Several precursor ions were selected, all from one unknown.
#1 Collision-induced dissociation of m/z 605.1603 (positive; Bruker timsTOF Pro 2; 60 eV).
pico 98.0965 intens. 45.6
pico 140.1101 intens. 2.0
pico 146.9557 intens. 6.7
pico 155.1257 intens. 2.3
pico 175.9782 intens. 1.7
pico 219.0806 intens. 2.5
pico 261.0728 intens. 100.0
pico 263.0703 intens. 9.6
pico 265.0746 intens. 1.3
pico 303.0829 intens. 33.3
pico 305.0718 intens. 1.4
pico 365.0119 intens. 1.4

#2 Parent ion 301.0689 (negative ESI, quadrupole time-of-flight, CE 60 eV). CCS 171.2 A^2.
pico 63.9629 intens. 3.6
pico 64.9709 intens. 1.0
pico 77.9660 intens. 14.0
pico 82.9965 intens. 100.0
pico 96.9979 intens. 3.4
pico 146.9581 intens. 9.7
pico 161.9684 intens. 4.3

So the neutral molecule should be 302.0765 from 605.1603 as [2M+H]+, 302.0762 from 301.0689 as [M-H]-.
From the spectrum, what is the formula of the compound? C12H18N2O3S2. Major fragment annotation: from the [M-H]- precursor, 161.9684 C4H4NO2S2-, 146.9581 C4H3O2S2-, 82.9965 C4H3S-, 77.9660 NO2S-, 63.9629 O2S-. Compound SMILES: CC(=O)N1CCC(CNS(=O)(=O)c2cccs2)CC1.
